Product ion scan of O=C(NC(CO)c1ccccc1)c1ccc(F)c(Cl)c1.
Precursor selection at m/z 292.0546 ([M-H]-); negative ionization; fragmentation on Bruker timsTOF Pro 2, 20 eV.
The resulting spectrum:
104.0494[5] = C7H6N-|128.9913[10] = C6H3ClF-|132.0448[2] = C8H6NO-|262.0431[100] = C14H10ClFNO-|292.0541[5] = C15H12ClFNO2-
